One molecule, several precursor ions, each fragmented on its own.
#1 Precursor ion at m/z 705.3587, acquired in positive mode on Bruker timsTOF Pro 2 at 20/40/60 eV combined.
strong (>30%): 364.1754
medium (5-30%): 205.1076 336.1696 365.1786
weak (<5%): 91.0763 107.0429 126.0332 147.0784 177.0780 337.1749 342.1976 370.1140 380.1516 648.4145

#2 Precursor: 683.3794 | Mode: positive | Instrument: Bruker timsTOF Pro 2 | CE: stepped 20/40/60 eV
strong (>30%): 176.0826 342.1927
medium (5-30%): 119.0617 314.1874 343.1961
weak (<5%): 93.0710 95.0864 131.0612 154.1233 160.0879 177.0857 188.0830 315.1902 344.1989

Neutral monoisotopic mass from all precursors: 341.1847 from 705.3587 as [2M+Na]+; 341.1861 from 683.3794 as [2M+H]+.
1. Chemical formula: C18H23N5O2
2. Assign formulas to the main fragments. from the [2M+H]+ precursor, 342.1927 C18H24N5O2+; 95.0864 C7H11+; 93.0710 C7H9+
3. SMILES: O=C(Cn1nnnc1-c1ccccc1)NCC1CCOC2(CCC2)C1
